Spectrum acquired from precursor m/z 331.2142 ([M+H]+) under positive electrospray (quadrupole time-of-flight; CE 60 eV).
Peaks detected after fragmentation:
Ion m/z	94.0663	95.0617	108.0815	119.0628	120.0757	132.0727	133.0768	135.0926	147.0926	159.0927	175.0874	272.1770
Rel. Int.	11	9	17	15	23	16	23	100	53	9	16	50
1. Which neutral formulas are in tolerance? C15H27FN4O3 (+0.6 ppm), C18H26N4O2 (+4.1 ppm), C15H30ClF3N2 (+5.9 ppm); 19 CHNOPSFCl formulas within 10 ppm
2. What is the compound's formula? C18H26N4O2
3. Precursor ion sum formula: C18H27N4O2+
4. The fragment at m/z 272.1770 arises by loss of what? C2H5NO
5. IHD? 8
6. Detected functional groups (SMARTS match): amide, secondary amine, imidazole
7. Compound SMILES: O=C(Cn1cnc2c1CCNC21CCOCC1)NCC1CC=CC1
8. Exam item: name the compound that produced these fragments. N-[(cyclopent-3-en-1-yl)methyl]-2-{1,5,6,7-tetrahydrospiro[imidazo[4,5-c]pyridine-4,4'-oxan]-1-yl}acetamide
